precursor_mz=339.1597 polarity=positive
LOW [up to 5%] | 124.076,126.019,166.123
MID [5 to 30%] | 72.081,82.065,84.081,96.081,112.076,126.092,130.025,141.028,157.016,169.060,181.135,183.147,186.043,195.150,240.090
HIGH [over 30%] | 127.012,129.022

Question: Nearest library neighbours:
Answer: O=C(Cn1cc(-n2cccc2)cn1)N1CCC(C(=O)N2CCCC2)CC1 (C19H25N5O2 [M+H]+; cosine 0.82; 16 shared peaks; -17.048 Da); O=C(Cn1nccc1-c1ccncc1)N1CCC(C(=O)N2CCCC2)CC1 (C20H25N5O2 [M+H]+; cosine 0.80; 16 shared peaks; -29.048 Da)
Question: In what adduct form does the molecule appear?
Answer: [M+H]+
Question: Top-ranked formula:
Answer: C16H23ClN4O2
Question: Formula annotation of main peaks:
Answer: 240.090 C11H15ClN3O+, 157.016 C6H6ClN2O+, 129.022 C5H6ClN2+, 126.092 C7H12NO+, 112.076 C6H10NO+, 96.081 C6H10N+, 82.065 C5H8N+, 72.081 C4H10N+
Question: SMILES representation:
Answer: Cc1c(Cl)cnn1CC(=O)N1CCC(C(=O)N2CCCC2)CC1
Question: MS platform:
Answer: Bruker timsTOF Pro 2
Question: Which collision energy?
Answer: 40 eV
Question: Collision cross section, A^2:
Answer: 271.7
